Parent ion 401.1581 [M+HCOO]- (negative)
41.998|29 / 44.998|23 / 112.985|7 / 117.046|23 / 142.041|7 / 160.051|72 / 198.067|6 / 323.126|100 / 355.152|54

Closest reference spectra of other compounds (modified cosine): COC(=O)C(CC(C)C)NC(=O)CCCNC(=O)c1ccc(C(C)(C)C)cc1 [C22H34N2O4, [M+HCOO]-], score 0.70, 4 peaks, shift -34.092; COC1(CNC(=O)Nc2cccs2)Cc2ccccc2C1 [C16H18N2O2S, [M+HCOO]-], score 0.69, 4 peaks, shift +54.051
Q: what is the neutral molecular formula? C17H20N6O3
Parent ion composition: C18H21N6O5-
Determine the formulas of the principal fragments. 355.152 C17H19N6O3-, 323.126 C16H15N6O2-, 198.067 C11H8N3O-, 160.051 C8H6N3O-, 142.041 C8H4N3-, 117.046 C7H5N2-, 41.998 CNO-
Which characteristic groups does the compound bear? amide, methoxy, pyridine, pyrrolidine, imidazole
In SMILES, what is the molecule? CCn1c(C2CC(OC)CN2C(=O)c2ccc3nccn3c2)n[nH]c1=O
Instrument: Orbitrap ID-X, MSn scans merged into one pseudo-MS2
Which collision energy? merged NCE 15/20/40/60
